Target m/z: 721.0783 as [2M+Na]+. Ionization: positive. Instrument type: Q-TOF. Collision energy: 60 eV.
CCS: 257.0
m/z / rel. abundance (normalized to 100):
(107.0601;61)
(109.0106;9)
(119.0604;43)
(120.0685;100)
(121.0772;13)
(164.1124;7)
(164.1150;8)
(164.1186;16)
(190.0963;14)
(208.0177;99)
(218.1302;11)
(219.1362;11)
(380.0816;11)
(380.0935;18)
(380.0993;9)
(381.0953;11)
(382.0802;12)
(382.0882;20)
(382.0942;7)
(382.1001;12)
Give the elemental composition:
C16H15NO4S2
Inferred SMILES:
c1(OC)cc(S(=O)Cc2ncc(-c3cccs3)o2)ccc1OC
